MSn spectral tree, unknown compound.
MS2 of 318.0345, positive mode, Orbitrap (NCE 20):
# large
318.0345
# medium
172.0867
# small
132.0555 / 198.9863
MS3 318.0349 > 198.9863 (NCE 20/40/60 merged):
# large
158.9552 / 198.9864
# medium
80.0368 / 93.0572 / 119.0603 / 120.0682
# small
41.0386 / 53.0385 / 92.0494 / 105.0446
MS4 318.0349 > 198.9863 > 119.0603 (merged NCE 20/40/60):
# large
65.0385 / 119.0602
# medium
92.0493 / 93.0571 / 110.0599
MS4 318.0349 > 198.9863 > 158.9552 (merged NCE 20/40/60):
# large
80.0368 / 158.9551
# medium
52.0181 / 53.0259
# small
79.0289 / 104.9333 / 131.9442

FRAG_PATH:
C13H13BrN5+ -(C6H5N3)-> C7H8BrN2+ -(BrH)-> C7H7N2+
C13H13BrN5+ -(C6H5N3)-> C7H8BrN2+ -(C3H4)-> C4H4BrN2+
Question: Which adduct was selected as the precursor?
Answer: [M+H]+
Question: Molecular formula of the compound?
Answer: C13H12BrN5
Question: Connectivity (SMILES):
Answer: n1cc(Br)cn1CC1CN(c2ccnc(C#N)c2)C1
